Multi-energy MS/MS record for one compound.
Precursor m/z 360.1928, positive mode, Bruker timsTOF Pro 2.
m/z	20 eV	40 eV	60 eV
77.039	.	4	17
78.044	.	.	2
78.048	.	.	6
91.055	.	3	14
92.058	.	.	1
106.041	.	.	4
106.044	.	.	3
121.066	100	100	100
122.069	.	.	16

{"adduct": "[M+H]+", "fragments": "121.066 C8H9O+, 91.055 C7H7+, 77.039 C6H5+", "formula": "C19H25N3O4", "smiles": "COc1ccc(COCC(=O)NC2CC(Cn3cccn3)CC2O)cc1"}
